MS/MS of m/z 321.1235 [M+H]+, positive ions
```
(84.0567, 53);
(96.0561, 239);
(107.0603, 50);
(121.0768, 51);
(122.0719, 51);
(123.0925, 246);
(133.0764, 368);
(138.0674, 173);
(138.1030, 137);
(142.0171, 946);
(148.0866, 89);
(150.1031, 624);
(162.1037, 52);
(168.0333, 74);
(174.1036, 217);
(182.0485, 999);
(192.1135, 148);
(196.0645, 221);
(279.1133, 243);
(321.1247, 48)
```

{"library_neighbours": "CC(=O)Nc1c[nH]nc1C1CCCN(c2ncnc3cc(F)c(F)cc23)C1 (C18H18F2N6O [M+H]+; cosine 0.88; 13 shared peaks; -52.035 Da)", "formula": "C14H17ClN6O", "precursor_ion": "C14H18ClN6O+", "smiles": "CC(=O)Nc1c[nH]nc1C1CCCN(c2ncc(Cl)cn2)C1", "instrument": "Bruker timsTOF Pro 2", "collision_energy": "40 eV", "ccs": "166.4"}
